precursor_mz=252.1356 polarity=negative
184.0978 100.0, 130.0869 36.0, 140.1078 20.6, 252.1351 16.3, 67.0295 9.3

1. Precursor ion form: [M-H]-
2. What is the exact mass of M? 253.1426
3. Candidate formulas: C12H19N3O3 (+0.9 ppm), C7H20ClN7O (+4.3 ppm), C10H24NO4P (-5.6 ppm), C11H24ClNO3 (-6.3 ppm), C12H19F4N (-9.8 ppm); 9 CHNOPSFCl formulas within 10 ppm
4. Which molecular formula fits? C12H19N3O3
5. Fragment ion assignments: 184.0978 C9H14NO3-; 140.1078 C8H14NO-; 130.0869 C6H12NO2-; 67.0295 C3H3N2-
6. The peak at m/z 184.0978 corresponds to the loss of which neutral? C3H4N2
7. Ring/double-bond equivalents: 5
8. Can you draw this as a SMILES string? CCC(C)C(NC(=O)CCn1ccnc1)C(=O)O
9. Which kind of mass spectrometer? Bruker timsTOF Pro 2
10. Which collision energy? 20 eV
11. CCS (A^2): 178.2
